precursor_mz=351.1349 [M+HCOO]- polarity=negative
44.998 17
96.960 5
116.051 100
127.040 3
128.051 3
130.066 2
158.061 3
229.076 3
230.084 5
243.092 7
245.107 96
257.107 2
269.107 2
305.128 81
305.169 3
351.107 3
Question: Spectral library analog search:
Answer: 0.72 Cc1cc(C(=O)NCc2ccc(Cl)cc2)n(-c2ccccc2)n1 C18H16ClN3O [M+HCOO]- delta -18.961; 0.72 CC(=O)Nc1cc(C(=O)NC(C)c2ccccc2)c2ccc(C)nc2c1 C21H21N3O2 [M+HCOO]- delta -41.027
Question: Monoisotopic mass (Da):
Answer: 306.1368
Question: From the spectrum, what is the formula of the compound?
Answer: C19H18N2O2
Question: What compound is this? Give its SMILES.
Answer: OCC(O)C(c1c[nH]c2ccccc12)c1c[nH]c2ccccc12
Question: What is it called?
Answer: Fusarindole B
Question: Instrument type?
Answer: Orbitrap ID-X, MSn scans merged into one pseudo-MS2
Question: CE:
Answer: NCE 20/30/40/60 merged
